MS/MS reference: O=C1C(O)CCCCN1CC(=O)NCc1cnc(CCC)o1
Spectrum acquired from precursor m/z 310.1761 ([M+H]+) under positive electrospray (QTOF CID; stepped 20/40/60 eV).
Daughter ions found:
strong: 170.0819 [C8H12NO3+]; 142.0866 [C7H12NO2+]; 124.0761 [C7H10NO+]; 114.0917 [C6H12NO+]
medium: 310.1768 [C15H24N3O4+]; 85.0650 [C5H9O+]; 82.0289 [C4H4NO+]
weak: 96.0814 [C6H10N+]; 96.0448 [C5H6NO+]; 70.0654 [C4H8N+]
CCS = 170.1
